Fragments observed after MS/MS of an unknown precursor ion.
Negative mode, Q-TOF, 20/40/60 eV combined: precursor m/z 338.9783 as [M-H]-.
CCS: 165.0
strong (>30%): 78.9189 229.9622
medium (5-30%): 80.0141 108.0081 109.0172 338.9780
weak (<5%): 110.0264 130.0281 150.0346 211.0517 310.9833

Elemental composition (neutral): C13H10BrFN2O3
Known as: 1-(6-bromo-7-fluoro-3,4-dihydro-2H-1,4-benzoxazin-4-yl)-2-(1,2-oxazol-3-yl)ethan-1-one
Give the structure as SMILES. O=C(Cc1ccon1)N1CCOc2cc(F)c(Br)cc21
